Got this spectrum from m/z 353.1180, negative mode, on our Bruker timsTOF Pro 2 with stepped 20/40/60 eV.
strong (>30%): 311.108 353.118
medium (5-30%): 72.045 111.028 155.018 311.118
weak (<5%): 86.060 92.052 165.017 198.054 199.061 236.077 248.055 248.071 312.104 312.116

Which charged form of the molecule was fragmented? [M-H]-. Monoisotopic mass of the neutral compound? 354.1249. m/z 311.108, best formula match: C14H19N2O4S-. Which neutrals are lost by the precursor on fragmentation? C2H2O (ketene) to 311.108. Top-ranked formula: C16H22N2O5S. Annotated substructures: carboxylic acid, amide, morpholine, thiophene. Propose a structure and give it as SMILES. CC(=O)N(CC(=O)O)CC1CN(C(=O)c2cc(C)c(C)s2)CCO1.
